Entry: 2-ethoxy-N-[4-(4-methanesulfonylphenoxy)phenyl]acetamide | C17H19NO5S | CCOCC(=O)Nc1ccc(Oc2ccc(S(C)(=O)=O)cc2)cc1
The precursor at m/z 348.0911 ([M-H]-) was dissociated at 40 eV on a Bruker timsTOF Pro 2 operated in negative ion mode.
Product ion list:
big peaks [above 30% of base peak]: 269.1060 [C16H15NO3-],183.0691,134.0246 [C7H4NO2-] | mid-size peaks [5-30%]: 320.0594 [C15H14NO5S-],262.0547 [C13H12NO3S-],241.0742 [C14H11NO3-],220.0438 [C11H10NO2S-],210.0563 [C13H8NO2-],199.0639,198.0553,171.0137 [C7H7O3S-],155.0168 [C7H7O2S-]
